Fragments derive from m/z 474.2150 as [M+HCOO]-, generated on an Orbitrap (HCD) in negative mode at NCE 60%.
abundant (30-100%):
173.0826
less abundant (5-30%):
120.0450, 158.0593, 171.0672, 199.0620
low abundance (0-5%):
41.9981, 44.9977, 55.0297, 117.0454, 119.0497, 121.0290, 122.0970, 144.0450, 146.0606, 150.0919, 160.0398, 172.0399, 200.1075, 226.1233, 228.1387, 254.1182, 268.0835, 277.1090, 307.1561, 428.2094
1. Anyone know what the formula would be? C25H27N5O2
2. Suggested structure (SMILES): Cn1cnnc1-c1cccc(NC(=O)C2CC3CCCCC3N2C(=O)c2ccccc2)c1
